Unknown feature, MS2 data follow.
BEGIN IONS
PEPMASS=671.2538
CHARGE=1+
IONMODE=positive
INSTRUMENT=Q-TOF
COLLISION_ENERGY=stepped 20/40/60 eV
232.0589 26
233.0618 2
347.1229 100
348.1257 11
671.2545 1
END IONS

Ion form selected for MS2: [2M+Na]+. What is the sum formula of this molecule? C15H20N2O6. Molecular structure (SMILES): C(CN(CC(=O)O)C(=O)C1CC(=O)N(Cc2ccco2)C1)OC.
